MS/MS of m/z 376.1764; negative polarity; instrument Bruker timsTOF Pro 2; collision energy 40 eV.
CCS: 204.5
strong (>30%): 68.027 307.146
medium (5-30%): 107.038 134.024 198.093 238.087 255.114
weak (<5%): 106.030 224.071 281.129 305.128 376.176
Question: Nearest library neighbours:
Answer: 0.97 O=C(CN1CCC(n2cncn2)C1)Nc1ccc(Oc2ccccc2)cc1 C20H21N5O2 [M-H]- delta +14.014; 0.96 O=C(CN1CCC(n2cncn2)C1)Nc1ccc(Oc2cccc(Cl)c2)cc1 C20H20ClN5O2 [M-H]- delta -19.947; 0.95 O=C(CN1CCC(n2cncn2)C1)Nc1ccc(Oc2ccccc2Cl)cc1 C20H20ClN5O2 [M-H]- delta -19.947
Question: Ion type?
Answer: [M-H]-
Question: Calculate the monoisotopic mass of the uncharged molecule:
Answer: 377.1852
Question: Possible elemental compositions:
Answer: C20H27NO6 (-0.4 ppm), C21H23N5O2 (-4.0 ppm), C10H26ClF2N9O2 (-7.8 ppm); 60 CHNOPSFCl formulas within 10 ppm
Question: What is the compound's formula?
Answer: C21H23N5O2
Question: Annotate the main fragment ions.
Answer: 307.146 C19H19N2O2-, 198.093 C13H12NO-, 68.027 C2H2N3-
Question: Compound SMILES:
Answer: Cc1cccc(Oc2ccc(NC(=O)CN3CCC(n4cncn4)C3)cc2)c1
